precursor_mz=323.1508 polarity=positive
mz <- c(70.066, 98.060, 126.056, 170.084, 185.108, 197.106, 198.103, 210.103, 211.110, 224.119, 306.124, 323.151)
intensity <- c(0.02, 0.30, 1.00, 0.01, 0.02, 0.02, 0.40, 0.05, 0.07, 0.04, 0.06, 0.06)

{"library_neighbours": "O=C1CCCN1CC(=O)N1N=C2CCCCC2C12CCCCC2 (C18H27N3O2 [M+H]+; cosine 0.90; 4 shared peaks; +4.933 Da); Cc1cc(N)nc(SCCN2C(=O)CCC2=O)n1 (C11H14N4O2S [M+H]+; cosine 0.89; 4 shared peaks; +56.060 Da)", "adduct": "[M+H]+", "candidate_formulas": "C18H18N4O2 (+1.7 ppm), C14H23FO7 (+2.3 ppm), C14H26O6S (-4.6 ppm), C17H22O6 (+5.9 ppm), C13H16F2N8 (-9.5 ppm); 39 CHNOPSFCl formulas within 10 ppm", "formula": "C18H18N4O2", "fragments": "306.124 C18H16N3O2+; 224.119 C14H14N3+; 210.103 C13H12N3+; 198.103 C12H12N3+; 126.056 C6H8NO2+; 98.060 C5H8NO+", "neutral_losses": "H3N (ammonia) to 306.124", "groups": "imide, nitrile, benzene ring, pyridine", "smiles": "Cc1cc(C)c2ncc(C#N)c(NCCN3C(=O)CCC3=O)c2c1", "instrument": "Bruker timsTOF Pro 2", "collision_energy": "40 eV", "ccs": "179.2"}
